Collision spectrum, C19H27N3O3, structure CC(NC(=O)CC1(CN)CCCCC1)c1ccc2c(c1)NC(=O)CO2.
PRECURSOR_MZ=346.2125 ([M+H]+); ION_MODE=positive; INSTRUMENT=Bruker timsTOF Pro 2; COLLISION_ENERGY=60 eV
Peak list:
strong (>30%): 91.0552 [C7H7+] 119.0498 [C8H7O+] 120.0817 [C8H10N+] 148.0764 [C9H10NO+] 176.0712 [C10H10NO2+]
medium (5-30%): 77.0400 [C6H5+] 93.0710 [C7H9+] 95.0865 [C7H11+] 103.0553 [C8H7+] 106.0658 [C7H8N+] 109.1017 [C8H13+] 118.0661 [C8H8N+] 121.0656 [C8H9O+] 130.0657 [C9H8N+] 131.0497 [C9H7O+] 133.0530 [C8H7NO+] 134.0602 [C8H8NO+] 137.0965 [C9H13O+] 146.0606 [C9H8NO+] 154.1232 [C9H16NO+]
